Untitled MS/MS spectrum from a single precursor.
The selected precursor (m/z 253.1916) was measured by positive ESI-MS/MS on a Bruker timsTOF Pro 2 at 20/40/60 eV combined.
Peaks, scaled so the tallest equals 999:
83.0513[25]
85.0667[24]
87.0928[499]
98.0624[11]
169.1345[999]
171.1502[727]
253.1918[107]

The [M+H]+ assignment implies a neutral mass of 253.1916 - 1.0073 = 252.1843 Da.
The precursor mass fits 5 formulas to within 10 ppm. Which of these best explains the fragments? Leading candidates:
C7H24N8S -0.6 ppm, 54%
C14H24N2O2 +2.2 ppm, 100%
C9H25ClN6 +5.6 ppm, 22%
C7H21FN8O +8.3 ppm, 98%
Only C14H24N2O2 explains m/z 83.0513, assigning it to C5H7O+; C7H21FN8O does not.
Fragments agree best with C14H24N2O2, which has 4 rings plus double bonds and a +2.2 ppm error.
Given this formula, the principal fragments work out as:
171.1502 C9H19N2O+, loss of C5H6O
169.1345 C9H17N2O+, loss of C5H8O
87.0928 C4H11N2+, loss of C10H14O2
Final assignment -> 1-(4-cyclobutanecarbonylpiperazin-1-yl)-3-methylbutan-1-one, C14H24N2O2, CC(C)CC(=O)N1CCN(C(=O)C2CCC2)CC1
